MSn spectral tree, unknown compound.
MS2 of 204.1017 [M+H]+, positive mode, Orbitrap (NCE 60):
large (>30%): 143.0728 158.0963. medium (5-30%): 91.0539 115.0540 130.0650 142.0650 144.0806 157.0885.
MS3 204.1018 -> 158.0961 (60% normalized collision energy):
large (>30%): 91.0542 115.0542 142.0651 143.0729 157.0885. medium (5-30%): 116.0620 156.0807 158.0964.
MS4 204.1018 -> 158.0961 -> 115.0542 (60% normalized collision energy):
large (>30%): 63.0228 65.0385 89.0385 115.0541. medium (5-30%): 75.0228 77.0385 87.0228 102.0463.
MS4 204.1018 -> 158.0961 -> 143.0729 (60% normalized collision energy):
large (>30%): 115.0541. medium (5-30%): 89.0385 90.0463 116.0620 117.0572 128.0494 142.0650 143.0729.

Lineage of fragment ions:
C12H14NO2+ -(CH2O2)-> C11H12N+ -(C2H5N)-> C9H7+
C12H14NO2+ -(CH2O2)-> C11H12N+ -(CH3)-> C10H9N+
1. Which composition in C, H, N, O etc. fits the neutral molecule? C12H13NO2
2. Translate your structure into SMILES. Cc1ccc2[nH]c(C)c(CC(=O)O)c2c1
